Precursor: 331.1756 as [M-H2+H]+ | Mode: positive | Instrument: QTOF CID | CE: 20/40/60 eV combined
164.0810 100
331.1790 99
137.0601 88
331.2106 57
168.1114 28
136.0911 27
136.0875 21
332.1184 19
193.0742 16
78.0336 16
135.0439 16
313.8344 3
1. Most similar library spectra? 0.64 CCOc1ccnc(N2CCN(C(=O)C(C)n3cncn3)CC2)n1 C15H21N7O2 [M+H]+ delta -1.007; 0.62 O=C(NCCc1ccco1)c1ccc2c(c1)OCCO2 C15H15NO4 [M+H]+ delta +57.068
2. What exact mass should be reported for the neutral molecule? 332.1848
3. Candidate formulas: C14H28ClF3N2O (-0.8 ppm), C17H32O2S2 (-1.2 ppm), C17H24N4O3 (-2.6 ppm), C14H25FN4O4 (-6.1 ppm), C12H24N6O5 (+9.5 ppm); 28 CHNOPSFCl formulas within 10 ppm
4. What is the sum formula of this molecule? C17H24N4O3
5. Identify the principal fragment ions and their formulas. 168.1114 C8H14N3O+, 164.0810 C8H10N3O+, 137.0601 C8H9O2+, 136.0875 C7H10N3+, 135.0439 C8H7O2+
6. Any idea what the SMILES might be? CCc1cc(C)c(C(=O)N(C)CC2OCCC2c2nc(C)n[nH]2)o1
7. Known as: 5-ethyl-N,3-dimethyl-N-{[(2S,3S)-3-(3-methyl-1H-1,2,4-triazol-5-yl)oxolan-2-yl]methyl}furan-2-carboxamide
